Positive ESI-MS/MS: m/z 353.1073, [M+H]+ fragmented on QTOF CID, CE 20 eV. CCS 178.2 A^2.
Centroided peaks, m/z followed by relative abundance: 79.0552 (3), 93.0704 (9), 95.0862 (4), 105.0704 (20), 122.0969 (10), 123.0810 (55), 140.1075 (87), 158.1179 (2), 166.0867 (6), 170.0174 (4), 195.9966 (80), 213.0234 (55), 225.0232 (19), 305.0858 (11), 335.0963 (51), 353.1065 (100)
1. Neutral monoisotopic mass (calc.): 352.0990
2. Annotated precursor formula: C17H19ClFN2O3+
3. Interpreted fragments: 213.0234 C9H7ClFN2O+; 195.9966 C9H4ClFNO+; 140.1075 C8H14NO+
4. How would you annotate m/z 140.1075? C8H14NO+
5. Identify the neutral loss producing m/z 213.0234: C8H12O2
6. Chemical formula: C17H18ClFN2O3
7. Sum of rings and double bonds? 9
8. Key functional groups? amide, alcohol, benzene ring, indole, aryl fluoride, aryl chloride
9. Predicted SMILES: O=C(NC1CC(O)C12CCOCC2)c1[nH]c2ccc(F)cc2c1Cl
10. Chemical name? 3-chloro-5-fluoro-N-[(1R,3R)-3-hydroxy-7-oxaspiro[3.5]nonan-1-yl]-1H-indole-2-carboxamide
